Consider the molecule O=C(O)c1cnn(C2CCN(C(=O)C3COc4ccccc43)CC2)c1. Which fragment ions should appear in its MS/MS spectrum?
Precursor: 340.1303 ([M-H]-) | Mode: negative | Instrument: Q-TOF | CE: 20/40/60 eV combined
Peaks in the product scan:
strong (>30%): 147.045 [C9H7O2-] 296.141 [C17H18N3O2-] 340.131 [C18H18N3O4-]
medium (5-30%): 117.034 [C8H5O-] 119.050 [C8H7O-] 150.104 [C8H12N3-] 194.094 [C9H12N3O2-] 228.103 [C14H14NO2-]
Collision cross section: 197.7
